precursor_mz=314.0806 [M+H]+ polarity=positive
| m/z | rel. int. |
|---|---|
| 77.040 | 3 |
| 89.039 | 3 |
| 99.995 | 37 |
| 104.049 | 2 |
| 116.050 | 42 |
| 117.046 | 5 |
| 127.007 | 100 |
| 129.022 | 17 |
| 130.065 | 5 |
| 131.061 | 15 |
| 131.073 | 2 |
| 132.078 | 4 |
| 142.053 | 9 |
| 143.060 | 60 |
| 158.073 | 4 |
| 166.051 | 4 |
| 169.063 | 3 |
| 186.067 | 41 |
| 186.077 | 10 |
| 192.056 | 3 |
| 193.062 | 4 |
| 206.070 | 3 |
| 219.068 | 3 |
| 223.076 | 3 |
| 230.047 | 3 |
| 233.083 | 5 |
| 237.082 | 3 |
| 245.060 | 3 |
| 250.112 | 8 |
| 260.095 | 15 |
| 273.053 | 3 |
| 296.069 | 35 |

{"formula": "C15H12ClN5O", "fragments": "186.067 C10H8N3O+; 143.060 C9H7N2+; 127.007 C5H4ClN2+", "diagnostic_ions": "77.040 = phenyl", "smiles": "Cc1ncc(Cl)c(C(=O)Nc2cccc(-c3ccn[nH]3)c2)n1", "instrument": "Bruker timsTOF Pro 2", "collision_energy": "40 eV", "ccs": "193.0"}
